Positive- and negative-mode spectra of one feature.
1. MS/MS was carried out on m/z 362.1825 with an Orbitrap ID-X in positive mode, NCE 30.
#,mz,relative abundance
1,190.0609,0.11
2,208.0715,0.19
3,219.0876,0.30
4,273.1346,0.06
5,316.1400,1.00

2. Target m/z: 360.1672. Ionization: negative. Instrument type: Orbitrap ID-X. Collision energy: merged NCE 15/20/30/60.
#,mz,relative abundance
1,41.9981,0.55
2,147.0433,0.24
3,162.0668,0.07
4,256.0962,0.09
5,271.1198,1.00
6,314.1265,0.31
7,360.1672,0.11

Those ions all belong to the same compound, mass 361.1752 from 362.1825 as [M+H]+; 361.1745 from 360.1672 as [M-H]-.
1. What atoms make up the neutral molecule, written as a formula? C17H23N5O4
2. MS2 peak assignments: from the [M+H]+ precursor, 316.1400 C15H18N5O3+; 273.1346 C14H17N4O2+; 219.0876 C10H11N4O2+; 190.0609 C9H8N3O2+
3. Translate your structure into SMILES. CCOC(=O)NC1CCN(C(=O)c2cc(C)nc3c2c(=O)[nH]n3C)CC1
